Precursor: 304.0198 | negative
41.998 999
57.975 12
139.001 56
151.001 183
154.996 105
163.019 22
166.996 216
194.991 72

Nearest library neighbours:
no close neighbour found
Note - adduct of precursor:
[M-H]-
State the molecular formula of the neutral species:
C13H8FN3O3S
Peak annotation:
41.998 CNO-
Mass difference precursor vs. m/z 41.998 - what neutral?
C12H7FN2O2S
Substructures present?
benzene ring, thiazole, aryl fluoride
Identify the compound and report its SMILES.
Cc1nnc2sc(=C(O)c3ccc(F)cc3)c(=O)n2c1=O
MS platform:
Orbitrap ID-X
Collision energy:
60% (normalized)
